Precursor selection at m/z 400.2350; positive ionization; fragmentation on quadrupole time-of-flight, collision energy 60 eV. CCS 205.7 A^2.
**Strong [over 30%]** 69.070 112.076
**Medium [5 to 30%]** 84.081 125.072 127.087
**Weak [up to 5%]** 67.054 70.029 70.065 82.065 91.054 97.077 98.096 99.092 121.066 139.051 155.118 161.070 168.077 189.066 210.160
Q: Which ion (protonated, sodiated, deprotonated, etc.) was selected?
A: [M+H]+
Q: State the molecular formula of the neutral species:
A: C21H29N5O3
Q: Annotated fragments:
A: 112.076 C6H10NO+; 84.081 C5H10N+; 69.070 C5H9+
Q: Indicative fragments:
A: 84.081 = tetrahydropyridinium (piperidine type)
Q: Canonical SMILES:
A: COc1cc(-c2noc(CN3CCN(C(=O)N4CCCCC4)CC3)n2)ccc1C
Q: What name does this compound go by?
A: 1-{[3-(3-methoxy-4-methylphenyl)-1,2,4-oxadiazol-5-yl]methyl}-4-(piperidine-1-carbonyl)piperazine
